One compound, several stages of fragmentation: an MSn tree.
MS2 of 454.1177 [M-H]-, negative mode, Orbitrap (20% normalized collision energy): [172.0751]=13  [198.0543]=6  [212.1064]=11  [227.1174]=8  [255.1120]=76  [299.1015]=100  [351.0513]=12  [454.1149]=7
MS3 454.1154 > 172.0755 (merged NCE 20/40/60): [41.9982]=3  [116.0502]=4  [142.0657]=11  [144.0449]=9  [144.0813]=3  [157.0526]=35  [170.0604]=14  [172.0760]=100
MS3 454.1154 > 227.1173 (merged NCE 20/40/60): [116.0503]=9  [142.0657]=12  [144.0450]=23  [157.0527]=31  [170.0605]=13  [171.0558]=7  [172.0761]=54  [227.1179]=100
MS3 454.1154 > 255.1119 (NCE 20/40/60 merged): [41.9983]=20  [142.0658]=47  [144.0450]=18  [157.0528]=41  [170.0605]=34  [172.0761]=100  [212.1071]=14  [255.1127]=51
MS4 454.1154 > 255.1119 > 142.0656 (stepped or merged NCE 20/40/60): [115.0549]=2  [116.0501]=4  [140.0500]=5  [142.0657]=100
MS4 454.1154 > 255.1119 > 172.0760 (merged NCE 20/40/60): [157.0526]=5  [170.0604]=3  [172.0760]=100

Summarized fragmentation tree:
C23H21ClN3O5- -(C12H11ClN2O4)-> C11H10NO-
Elemental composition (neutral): C23H22ClN3O5
Molecular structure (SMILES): CCC(NC(=O)C(Cc1cc(=O)[nH]c2ccccc12)NC(=O)c1ccc(Cl)cc1)C(=O)O
